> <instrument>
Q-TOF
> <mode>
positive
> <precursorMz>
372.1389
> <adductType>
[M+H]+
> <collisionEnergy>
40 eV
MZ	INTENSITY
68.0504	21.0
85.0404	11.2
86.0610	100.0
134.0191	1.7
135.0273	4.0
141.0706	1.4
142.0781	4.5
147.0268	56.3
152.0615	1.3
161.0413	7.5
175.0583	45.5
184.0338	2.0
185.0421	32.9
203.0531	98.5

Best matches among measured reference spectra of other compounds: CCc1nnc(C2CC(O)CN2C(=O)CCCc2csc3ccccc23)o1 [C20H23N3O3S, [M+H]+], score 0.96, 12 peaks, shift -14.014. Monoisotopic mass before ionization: 371.1304. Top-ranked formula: C19H21N3O3S. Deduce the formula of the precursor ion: C19H22N3O3S+. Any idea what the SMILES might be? Cc1nnc(C2CC(O)CN2C(=O)CCCc2csc3ccccc23)o1.
